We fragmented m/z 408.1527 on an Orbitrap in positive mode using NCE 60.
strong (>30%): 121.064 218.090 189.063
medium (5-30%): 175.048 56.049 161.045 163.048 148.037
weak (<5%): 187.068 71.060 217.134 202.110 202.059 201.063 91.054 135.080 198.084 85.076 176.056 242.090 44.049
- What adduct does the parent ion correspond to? [M+H]+
- Neutral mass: 407.1457
- Which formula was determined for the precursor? C20H21F3N3O3+
- What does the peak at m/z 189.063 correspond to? C8H8F3N2+
- Characteristic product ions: 121.064 = methoxybenzyl
- What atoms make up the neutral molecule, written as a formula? C20H20F3N3O3
- RDB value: 11
- Substructures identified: amide, lactam, methoxy, benzene ring, pyridine, piperazine, trifluoromethyl
- Which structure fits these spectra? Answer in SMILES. COc1ccc(CCC(=O)N2CCN(c3ccnc(C(F)(F)F)c3)C(=O)C2)cc1
